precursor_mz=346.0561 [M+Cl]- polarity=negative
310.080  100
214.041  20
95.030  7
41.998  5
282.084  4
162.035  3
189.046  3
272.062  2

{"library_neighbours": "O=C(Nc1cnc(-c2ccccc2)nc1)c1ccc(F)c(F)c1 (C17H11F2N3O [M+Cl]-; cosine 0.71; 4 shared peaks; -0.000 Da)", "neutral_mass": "311.0870", "candidate_formulas": "C17H11F2N3O (-1.0 ppm), C9H13ClF3N7 (-2.0 ppm), C20H10FN3 (+2.6 ppm); 28 CHNOPSFCl formulas within 5 ppm", "formula": "C17H11F2N3O", "precursor_ion": "C17H11ClF2N3O-", "smiles": "O=C(Nc1cnc(-c2ccc(F)cc2)nc1)c1ccc(F)cc1", "instrument": "Orbitrap ID-X", "collision_energy": "merged NCE 15/20/60"}
